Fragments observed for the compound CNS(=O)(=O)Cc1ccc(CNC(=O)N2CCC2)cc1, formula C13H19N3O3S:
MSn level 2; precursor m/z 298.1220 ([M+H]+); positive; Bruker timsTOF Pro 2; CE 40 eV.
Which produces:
MAJOR (over 30%): 104.063
MODERATE (5 to 30%): 84.045	91.055	119.050	119.074	146.061	167.018
Ion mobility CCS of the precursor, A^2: 169.0
